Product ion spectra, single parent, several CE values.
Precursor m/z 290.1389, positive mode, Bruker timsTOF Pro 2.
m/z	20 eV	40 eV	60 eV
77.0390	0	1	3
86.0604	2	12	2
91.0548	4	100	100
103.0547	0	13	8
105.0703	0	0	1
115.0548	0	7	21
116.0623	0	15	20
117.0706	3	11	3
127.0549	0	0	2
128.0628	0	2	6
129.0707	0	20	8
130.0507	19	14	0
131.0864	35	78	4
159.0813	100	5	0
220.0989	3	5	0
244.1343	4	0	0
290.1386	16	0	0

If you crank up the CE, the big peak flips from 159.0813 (C11H11O+) to 91.0548 (C7H7+).
{"adduct": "[M+H]+", "fragments": "159.0813 C11H11O+, 131.0864 C10H11+, 130.0507 C5H8NO3+, 129.0707 C10H9+, 117.0706 C9H9+, 116.0623 C9H8+, 115.0548 C9H7+, 103.0547 C8H7+", "formula": "C16H19NO4", "smiles": "O=C(O)C1CN(C(=O)C2(Cc3ccccc3)CC2)CCO1"}
